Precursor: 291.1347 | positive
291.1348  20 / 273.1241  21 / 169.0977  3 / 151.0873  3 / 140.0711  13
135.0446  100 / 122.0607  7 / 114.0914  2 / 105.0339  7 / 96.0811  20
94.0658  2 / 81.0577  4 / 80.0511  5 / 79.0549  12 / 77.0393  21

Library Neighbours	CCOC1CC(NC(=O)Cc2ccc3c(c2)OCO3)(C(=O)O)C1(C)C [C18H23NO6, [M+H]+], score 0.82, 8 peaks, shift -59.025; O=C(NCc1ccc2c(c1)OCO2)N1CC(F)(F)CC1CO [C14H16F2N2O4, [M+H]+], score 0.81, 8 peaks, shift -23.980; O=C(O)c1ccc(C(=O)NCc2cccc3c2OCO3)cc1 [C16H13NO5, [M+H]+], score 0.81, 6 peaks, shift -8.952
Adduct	[M+H]+
Neutral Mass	290.1267
Formula	C15H18N2O4
Smiles	O=C(NCc1cccc2c1OCO2)N1CC(O)(C2CC2)C1
Name	N-[(1,3-dioxaindan-4-yl)methyl]-3-cyclopropyl-3-hydroxyazetidine-1-carboxamide
Instrument	Bruker timsTOF Pro 2
Collision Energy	20/40/60 eV combined
Ccs	167.9
